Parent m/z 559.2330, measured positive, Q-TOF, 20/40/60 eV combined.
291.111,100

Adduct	[2M+Na]+
Neutral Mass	268.1212
Formula	C16H16N2O2
Fragments	291.111 C16H16N2NaO2+
